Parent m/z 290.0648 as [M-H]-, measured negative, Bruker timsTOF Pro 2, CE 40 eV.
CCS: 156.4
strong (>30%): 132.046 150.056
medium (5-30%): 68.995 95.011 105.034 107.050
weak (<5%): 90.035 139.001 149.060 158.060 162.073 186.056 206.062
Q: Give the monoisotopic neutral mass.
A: 291.0718
Q: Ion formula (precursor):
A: C12H11F3NO4-
Q: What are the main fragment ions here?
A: 150.056 C8H8NO2-; 132.046 C8H6NO-; 107.050 C7H7O-; 105.034 C7H5O-; 95.011 C3H2F3-
Q: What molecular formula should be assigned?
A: C12H12F3NO4
Q: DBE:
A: 6
Q: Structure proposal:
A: Cc1ccc(C(=O)NC(CC(=O)O)C(F)(F)F)c(O)c1
